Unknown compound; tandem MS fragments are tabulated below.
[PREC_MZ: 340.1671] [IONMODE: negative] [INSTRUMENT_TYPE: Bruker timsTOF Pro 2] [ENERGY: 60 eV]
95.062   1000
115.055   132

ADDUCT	[M-H]-
FORMULA	C19H23N3O3
SMILES	C(=O)(O)C1CC(NC(=O)CC(C)n2nc(C)cc2C)c2ccccc21
